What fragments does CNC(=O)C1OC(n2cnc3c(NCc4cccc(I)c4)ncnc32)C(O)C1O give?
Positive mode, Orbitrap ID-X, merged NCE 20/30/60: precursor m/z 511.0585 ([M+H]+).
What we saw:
> 30 % | 216.9513 [C7H6I+]
5–30 % | 85.0281 [C4H5O2+],352.0061 [C12H11IN5+]
≤ 5 % | 90.0461 [C7H6+],148.0617 [C6H6N5+],160.0603 [C6H10NO4+],225.1008,511.0608 [C18H20IN6O4+]
